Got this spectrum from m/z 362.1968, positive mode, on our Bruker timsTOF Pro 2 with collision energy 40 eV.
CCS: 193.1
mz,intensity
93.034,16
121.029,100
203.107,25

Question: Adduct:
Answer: [M+H]+
Question: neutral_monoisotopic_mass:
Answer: 361.1889
Question: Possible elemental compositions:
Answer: C20H27NO5 (+1.7 ppm), C18H29F2NO2S (+2.3 ppm), C15H28ClN5O3 (+4.0 ppm), C18H24FN5O2 (-5.2 ppm), C16H29FN3O3P (-9.8 ppm); 44 CHNOPSFCl formulas within 10 ppm
Question: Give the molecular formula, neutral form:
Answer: C20H27NO5
Question: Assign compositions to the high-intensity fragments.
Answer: 203.107 C13H15O2+, 121.029 C7H5O2+, 93.034 C6H5O+
Question: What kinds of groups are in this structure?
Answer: carboxylic acid, amide, benzene ring
Question: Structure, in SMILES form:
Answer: O=C(O)CN(C(=O)c1cccc(OC2CCCCC2)c1)C1CCOCC1
